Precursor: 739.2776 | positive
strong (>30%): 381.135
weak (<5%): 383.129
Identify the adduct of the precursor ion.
[2M+Na]+
Deduce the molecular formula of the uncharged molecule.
C20H23ClN2O2
Parent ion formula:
C40H46Cl2N4NaO4+
Instrument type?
Bruker timsTOF Pro 2
Energy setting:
40 eV
CCS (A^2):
269.7
